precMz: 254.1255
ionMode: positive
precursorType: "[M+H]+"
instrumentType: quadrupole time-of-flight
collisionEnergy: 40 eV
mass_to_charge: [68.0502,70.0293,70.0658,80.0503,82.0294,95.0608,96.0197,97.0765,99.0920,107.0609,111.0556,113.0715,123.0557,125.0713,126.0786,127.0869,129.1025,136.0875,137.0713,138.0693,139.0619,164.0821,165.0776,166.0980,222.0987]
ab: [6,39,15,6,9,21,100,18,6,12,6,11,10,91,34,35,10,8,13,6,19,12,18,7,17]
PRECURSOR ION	C10H16N5O3+
FORMULA	C10H15N5O3
SMILES	COCCN1CCN(C(=O)c2c[nH]nn2)CC1=O
